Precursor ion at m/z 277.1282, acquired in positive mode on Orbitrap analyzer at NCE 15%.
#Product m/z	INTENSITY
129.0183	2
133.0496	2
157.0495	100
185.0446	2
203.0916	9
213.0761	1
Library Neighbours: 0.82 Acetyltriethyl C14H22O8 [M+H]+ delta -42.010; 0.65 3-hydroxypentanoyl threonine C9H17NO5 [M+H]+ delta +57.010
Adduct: [M+H]+
Formula: C12H20O7
Smiles: CCOC(=O)CC(O)(CC(=O)OCC)C(=O)OCC
Name: Triethyl
